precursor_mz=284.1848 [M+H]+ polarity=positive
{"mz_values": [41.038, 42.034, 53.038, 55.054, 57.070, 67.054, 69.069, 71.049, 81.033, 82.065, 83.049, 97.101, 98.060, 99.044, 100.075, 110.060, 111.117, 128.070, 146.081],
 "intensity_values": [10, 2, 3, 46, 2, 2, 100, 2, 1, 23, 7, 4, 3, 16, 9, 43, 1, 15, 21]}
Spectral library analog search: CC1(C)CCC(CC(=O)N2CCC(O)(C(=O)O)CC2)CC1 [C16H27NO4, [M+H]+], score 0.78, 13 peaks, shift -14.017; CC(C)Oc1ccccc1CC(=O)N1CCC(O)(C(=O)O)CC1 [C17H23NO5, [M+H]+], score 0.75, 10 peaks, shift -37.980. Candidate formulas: C9H26N5O3P (+0.7 ppm), C16H26FNS (+1.9 ppm), C15H25NO4 (-2.9 ppm); 6 CHNOPSFCl formulas within 5 ppm. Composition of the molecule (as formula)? C15H25NO4. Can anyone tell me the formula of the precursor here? C15H26NO4+. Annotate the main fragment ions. 110.060 C6H8NO+, 69.069 C5H9+, 55.054 C4H7+. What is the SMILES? O=C(CC1CCCCCC1)N1CCC(O)(C(=O)O)CC1. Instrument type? Orbitrap ID-X. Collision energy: 60% (normalized).
